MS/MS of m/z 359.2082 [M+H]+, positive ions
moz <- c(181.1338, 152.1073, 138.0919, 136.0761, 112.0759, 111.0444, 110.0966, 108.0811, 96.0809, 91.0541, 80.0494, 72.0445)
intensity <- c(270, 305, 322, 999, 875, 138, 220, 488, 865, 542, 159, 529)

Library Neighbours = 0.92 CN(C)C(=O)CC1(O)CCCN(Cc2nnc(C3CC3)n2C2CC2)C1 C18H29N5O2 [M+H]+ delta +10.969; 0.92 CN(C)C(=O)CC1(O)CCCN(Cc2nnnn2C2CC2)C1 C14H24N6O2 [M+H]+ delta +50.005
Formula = C19H26N4O3
Precursor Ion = C19H27N4O3+
Fragments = 136.0761 C8H10NO+, 112.0759 C6H10NO+, 96.0809 C6H10N+, 91.0541 C7H7+, 72.0445 C3H6NO+
Smiles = CN(C)C(=O)CC1(O)CCCN(Cc2nc(Cc3ccccc3)no2)C1
Name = 2-{1-[(3-benzyl-1,2,4-oxadiazol-5-yl)methyl]-3-hydroxypiperidin-3-yl}-N,N-dimethylacetamide
Instrument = Bruker timsTOF Pro 2
Collision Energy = 60 eV
Ccs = 184.0
